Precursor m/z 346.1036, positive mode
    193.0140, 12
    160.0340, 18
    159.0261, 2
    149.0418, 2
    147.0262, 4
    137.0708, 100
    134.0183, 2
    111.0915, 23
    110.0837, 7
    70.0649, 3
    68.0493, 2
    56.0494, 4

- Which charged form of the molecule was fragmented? [M+H]+
- Theoretical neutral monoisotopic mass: 345.0970
- Possible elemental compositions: C17H19N3OS2 (-1.8 ppm), C19H20ClNOS (+2.6 ppm), C10H16F4N5O2P (-4.2 ppm), C11H16ClF4N5O (-4.7 ppm); 40 CHNOPSFCl formulas within 5 ppm
- What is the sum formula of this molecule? C17H19N3OS2
- Determine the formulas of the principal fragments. 193.0140 C10H9S2+, 137.0708 C7H9N2O+, 111.0915 C6H11N2+
- What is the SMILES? Cc1nn(C)c(C)c1C(=O)NCCc1ccc(-c2cccs2)s1
- MS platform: Orbitrap ID-X
- Collision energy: 60% (normalized)
